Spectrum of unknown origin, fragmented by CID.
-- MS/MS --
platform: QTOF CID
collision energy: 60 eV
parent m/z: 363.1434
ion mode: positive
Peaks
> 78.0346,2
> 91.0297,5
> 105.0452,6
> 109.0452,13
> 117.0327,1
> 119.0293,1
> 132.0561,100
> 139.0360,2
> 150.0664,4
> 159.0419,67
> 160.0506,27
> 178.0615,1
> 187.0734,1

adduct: [M+H]+
formula: C18H17F3N4O
smiles: n1ccc(C(=O)NC(C)(C)c2ccc(C(F)(F)F)cc2)c2ncn(C)c12
